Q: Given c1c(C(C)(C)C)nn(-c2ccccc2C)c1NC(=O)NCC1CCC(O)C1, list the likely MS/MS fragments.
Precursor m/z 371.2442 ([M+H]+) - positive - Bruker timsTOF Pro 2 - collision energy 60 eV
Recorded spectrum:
>30% | 120.081, 130.066, 132.069, 133.076, 147.092, 174.103 [C10H12N3+], 200.082 [C11H10N3O+], 214.135 [C13H16N3+], 215.141, 230.165 [C14H20N3+], 240.114 [C14H14N3O+], 256.145 [C15H18N3O+]
5-30% | 145.077, 157.075 [C10H9N2+], 200.118, 226.098 [C13H12N3O+], 241.119
Collision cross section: 197.8
